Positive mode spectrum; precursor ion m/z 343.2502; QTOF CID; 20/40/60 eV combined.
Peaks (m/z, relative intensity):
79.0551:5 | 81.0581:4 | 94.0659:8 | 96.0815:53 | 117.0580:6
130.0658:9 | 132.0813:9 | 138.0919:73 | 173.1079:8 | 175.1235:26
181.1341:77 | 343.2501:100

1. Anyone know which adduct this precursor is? [M+H]+
2. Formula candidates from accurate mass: C20H30N4O (+2.8 ppm), C10H28F2N10O (+4.0 ppm), C17H34N4OS (-7.0 ppm); 13 CHNOPSFCl formulas within 10 ppm
3. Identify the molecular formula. C20H30N4O
4. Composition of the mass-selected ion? C20H31N4O+
5. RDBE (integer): 8
6. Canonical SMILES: CN(Cc1ncc(C(C)(C)C)o1)CC1CCN(C)C1c1cccnc1
